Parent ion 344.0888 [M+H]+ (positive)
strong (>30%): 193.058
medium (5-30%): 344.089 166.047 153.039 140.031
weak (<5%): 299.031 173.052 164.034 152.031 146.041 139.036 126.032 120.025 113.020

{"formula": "C14H15F2N3O3S", "rdbe": "8", "smiles": "CN(C)C(=O)CS(=O)(=O)Cc1ccn(-c2ccc(F)cc2F)n1", "instrument": "Bruker timsTOF Pro 2", "collision_energy": "20/40/60 eV combined", "ccs": "170.9"}
